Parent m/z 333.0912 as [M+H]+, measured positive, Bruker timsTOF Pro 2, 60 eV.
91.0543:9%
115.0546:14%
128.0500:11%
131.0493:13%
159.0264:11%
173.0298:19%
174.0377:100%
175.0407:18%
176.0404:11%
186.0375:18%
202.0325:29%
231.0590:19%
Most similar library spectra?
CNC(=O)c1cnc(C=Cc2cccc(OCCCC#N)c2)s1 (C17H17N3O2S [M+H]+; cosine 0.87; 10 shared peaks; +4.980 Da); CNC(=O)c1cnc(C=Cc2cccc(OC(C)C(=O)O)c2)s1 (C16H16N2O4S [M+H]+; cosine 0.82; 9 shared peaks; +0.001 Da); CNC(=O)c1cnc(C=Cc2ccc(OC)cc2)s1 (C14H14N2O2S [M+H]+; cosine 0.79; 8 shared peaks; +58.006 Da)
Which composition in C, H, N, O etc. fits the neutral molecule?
C16H16N2O4S
functional_groups:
carboxylic acid, amide, benzene ring, thiazole
Connectivity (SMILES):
CNC(=O)c1cnc(C=Cc2cccc(OCCC(=O)O)c2)s1
